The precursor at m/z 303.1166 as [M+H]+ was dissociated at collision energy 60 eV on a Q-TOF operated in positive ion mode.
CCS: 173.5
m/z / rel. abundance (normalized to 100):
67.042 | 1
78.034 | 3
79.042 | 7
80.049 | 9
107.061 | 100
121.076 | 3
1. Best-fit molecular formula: C16H18N2O2S
2. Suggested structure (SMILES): CCN(c1cccnc1)S(=O)(=O)c1ccc2c(c1)CCC2
